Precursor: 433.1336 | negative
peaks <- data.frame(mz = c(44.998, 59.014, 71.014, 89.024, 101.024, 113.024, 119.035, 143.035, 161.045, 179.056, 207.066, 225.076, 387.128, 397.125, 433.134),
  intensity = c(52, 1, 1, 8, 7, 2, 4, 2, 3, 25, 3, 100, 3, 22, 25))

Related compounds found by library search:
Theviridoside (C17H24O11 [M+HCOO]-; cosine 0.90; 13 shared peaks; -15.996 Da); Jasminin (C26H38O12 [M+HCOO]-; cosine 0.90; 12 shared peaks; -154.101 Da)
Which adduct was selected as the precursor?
[M+HCOO]-
Formula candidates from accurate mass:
C20H22FN2O3P (+0.5 ppm), C14H24N6O3S2 (+0.7 ppm), C21H24O5S (+2.5 ppm), C11H22F6N4O2S (-3.5 ppm), C17H24O10 (-4.0 ppm); 64 CHNOPSFCl formulas within 5 ppm
What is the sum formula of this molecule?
C17H24O10
Assign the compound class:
Prenol lipids / Terpene glycosides
What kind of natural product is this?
Terpenoids; Monoterpenoids; Iridoids monoterpenoids
List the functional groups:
ester; ketone; alcohol; methoxy; glycoside
Elucidated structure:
COC(=O)C1=COC(OC2OC(CO)C(O)C(O)C2O)C2C(C)CC(=O)C12
Annotated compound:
Verbenalin
Natural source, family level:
Verbenaceae
Instrument:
Orbitrap ID-X
Energy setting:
15% (normalized)
